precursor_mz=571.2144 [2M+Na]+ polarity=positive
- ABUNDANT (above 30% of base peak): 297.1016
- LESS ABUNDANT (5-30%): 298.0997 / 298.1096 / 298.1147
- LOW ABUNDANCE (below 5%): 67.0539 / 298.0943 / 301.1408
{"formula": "C15H15FN2O2", "smiles": "Cc1cc(=O)n(C)cc1NC(=O)Cc1cccc(F)c1", "instrument": "Bruker timsTOF Pro 2", "collision_energy": "40 eV", "ccs": "255.2"}
